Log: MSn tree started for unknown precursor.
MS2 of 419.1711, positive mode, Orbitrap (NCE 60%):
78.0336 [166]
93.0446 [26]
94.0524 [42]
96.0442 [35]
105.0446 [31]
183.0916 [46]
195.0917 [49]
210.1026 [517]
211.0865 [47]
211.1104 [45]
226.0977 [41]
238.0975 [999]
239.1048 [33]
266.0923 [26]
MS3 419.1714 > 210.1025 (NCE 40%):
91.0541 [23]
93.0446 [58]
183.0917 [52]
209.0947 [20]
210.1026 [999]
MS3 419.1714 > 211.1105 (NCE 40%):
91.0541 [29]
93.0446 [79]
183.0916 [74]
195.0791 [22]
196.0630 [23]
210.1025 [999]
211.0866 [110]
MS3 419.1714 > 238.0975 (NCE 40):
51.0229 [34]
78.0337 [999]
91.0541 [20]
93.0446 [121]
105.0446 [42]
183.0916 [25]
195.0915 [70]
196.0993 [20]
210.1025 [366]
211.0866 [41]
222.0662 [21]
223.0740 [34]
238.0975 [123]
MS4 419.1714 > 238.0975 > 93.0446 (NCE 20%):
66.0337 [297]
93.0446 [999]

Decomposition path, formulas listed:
C23H23N4O4+ -(C10H11NO4)-> C13H12N3+
C23H23N4O4+ -(C10H10NO4)-> C13H13N3+
C23H23N4O4+ -(C9H11NO3)-> C14H12N3O+
- Which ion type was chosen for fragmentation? [M+H]+
- Which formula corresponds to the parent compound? C23H22N4O4
- What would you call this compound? N-(2,5-DIMETHOXYPHENYL)-2-[3-(4-METHYLPHENYL)-2-OXO-1H,2H,3H-IMIDAZO[4,5-B]PYRIDIN-1-YL]ACETAMIDE
- Identify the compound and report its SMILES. COc1ccc(OC)c(NC(=O)Cn2c(=O)n(-c3ccc(C)cc3)c3ncccc32)c1
